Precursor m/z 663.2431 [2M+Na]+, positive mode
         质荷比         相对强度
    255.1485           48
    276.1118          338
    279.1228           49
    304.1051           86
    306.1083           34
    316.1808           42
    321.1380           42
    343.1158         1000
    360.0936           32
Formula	C18H16N4O2
Precursor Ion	C36H32N8NaO4+
Smiles	NC(=O)C1Cc2ccccc2CN1C(=O)c1ccc2cc[nH]c2n1
Instrument	Bruker timsTOF Pro 2
Collision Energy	40 eV
Ccs	243.7
